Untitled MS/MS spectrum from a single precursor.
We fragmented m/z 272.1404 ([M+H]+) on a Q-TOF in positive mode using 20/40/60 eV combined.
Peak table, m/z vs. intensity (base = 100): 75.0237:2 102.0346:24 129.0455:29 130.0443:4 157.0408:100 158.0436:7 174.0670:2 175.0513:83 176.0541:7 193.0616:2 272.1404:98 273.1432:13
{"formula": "C15H17N3O2", "smiles": "c1(CO)nc2c(C(=O)N3CC4CCC3C4)cccc2[nH]1"}
